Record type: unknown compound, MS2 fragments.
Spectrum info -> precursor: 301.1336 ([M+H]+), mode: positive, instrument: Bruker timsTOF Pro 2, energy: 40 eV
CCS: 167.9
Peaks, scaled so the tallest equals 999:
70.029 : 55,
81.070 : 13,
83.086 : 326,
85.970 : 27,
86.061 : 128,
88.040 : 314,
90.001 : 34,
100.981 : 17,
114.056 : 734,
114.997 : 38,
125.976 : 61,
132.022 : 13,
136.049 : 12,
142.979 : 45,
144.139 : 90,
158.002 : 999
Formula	C12H20N4O3S
Smiles	COc1nnc(NC(=O)N2CCOCC2CC(C)C)s1
